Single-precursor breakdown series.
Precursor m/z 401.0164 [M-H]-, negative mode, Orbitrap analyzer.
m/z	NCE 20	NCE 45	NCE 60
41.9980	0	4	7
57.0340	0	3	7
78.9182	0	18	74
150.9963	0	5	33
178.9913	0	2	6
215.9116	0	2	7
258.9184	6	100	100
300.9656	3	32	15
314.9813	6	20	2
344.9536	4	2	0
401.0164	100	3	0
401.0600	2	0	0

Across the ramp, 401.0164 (C15H18BrN2O4S-) is the base peak at the low end and 258.9184 (C7H4BrN2O2S-) at the high end.
- Which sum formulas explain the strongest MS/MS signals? 300.9656 C10H10BrN2O2S-, 258.9184 C7H4BrN2O2S-, 150.9963 C6H3N2OS-, 78.9182 Br-
- What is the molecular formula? C15H19BrN2O4S
- Which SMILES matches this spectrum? Cc1c(Br)sc2[nH]c(=O)n(C(C)(C)C(=O)OC(C)(C)C)c(=O)c12
